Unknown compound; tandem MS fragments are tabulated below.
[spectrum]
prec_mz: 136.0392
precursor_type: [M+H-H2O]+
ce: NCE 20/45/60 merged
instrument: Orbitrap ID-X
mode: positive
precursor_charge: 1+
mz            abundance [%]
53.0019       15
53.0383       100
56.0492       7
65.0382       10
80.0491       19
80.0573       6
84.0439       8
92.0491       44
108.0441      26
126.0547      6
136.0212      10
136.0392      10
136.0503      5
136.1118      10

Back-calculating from [M+H-H2O]+, 136.0392 + 17.0033 yields a neutral mass of 153.0425 Da.
Of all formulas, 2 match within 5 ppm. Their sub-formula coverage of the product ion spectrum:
C7H7NO3 -0.7 ppm, 95%
Scoring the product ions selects C7H7NO3 (mass error -0.7 ppm, RDBE 5).
Identify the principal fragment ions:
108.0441 C6H6NO+, loss of carbon monoxide (CO)
92.0491 C6H6N+, loss of carbon dioxide (CO2)
80.0491 C5H6N+, loss of C2O2
Putative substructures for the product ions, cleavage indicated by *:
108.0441 *c1c[nH]cc(C)c1=O
Verdict: Cc1c[nH]cc(C(=O)O)c1=O (formula C7H7NO3).
